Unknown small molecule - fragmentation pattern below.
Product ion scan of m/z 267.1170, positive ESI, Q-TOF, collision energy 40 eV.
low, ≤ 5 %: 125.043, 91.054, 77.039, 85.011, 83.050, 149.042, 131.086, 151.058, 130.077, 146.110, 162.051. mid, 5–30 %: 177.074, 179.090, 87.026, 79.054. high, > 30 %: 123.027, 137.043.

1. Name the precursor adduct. [M+H]+
2. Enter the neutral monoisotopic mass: 266.1089
3. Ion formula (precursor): C13H19N2O2S+
4. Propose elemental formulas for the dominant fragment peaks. 179.090 C11H15S+, 177.074 C11H13S+, 137.043 C8H9S+, 125.043 C7H9S+, 123.027 C7H7S+, 91.054 C7H7+, 87.026 C4H7S+, 79.054 C6H7+
5. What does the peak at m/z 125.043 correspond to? C7H9S+
6. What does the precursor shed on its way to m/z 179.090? C2H4N2O2
7. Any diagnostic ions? 77.039 = phenyl
8. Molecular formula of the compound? C13H18N2O2S
9. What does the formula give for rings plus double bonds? 6
10. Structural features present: amide; urea; thioether; benzene ring
11. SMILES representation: Cc1ccc(SC(C(=O)NC(N)=O)C(C)C)cc1
